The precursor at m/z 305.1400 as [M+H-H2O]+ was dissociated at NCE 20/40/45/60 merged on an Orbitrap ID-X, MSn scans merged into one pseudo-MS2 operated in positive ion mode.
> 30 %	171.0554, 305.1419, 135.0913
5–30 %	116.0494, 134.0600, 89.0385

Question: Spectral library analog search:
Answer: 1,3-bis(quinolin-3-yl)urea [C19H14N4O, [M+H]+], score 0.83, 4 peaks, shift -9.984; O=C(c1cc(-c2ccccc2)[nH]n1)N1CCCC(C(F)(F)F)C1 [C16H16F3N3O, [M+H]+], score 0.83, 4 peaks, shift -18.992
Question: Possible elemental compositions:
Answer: C12H23ClF4N2O (-0.7 ppm), C18H18N4O2 (+1.0 ppm), C11H18N10S (-1.2 ppm), C10H19F5N4O2 (+1.5 ppm), C13H19ClN8 (+3.6 ppm); 19 CHNOPSFCl formulas within 5 ppm
Question: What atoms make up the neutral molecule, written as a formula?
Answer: C18H18N4O2
Question: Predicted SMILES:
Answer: O=C(Cn1cc(-c2ccccc2)ncc1=O)NCCn1cccc1
